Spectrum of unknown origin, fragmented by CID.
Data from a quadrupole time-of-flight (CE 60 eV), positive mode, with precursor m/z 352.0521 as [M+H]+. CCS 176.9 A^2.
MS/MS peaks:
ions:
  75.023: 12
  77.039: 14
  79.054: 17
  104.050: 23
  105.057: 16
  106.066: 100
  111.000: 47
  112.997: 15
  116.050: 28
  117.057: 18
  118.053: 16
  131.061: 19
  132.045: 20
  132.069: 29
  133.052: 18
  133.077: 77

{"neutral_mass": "351.0444", "formula": "C15H14ClN3O3S", "smiles": "NC(=O)N1CCc2ccc(NS(=O)(=O)c3ccccc3Cl)cc21"}
